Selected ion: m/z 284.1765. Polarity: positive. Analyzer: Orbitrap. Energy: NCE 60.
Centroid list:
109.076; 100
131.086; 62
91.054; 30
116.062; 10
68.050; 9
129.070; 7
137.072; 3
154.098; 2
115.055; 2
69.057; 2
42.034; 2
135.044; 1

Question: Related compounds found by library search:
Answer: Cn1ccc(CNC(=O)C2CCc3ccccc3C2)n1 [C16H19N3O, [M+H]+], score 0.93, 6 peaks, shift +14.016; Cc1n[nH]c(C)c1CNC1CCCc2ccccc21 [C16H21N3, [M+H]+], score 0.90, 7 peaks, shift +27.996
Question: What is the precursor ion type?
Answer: [M+H]+
Question: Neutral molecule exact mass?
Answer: 283.1685
Question: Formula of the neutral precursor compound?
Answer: C17H21N3O
Question: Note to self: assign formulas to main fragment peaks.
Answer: 131.086 C10H11+; 129.070 C10H9+; 116.062 C9H8+; 109.076 C6H9N2+; 91.054 C7H7+; 68.050 C4H6N+
Question: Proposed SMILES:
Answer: Cc1ccc2c(c1)CCC2NC(=O)Cc1c(C)n[nH]c1C
